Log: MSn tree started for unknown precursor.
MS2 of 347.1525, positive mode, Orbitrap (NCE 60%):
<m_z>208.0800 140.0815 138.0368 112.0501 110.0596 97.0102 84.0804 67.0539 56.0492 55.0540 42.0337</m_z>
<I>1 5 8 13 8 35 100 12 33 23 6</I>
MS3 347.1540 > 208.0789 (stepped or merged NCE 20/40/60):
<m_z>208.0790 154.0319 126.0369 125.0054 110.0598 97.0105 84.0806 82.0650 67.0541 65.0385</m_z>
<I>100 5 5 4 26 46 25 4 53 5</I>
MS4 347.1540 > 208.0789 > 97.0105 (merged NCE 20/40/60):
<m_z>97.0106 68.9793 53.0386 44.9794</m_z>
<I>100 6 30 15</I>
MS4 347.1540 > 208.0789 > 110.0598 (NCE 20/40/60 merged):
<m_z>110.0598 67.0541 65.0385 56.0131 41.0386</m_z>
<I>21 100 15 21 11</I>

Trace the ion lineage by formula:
C17H23N4O2S+ -(C6H9N3O)-> C11H14NOS+ -(C6H9NO)-> C5H5S+
C17H23N4O2S+ -(C6H9N3O)-> C11H14NOS+ -(C5H6S)-> C6H8NO+
Q: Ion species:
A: [M+H]+
Q: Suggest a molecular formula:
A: C17H22N4O2S
Q: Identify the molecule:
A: 1-{4-[(3-ETHOXYPYRAZIN-2-YL)AMINO]PIPERIDIN-1-YL}-2-(THIOPHEN-2-YL)ETHAN-1-ONE
Q: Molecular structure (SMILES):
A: CCOc1nccnc1NC1CCN(C(=O)Cc2cccs2)CC1
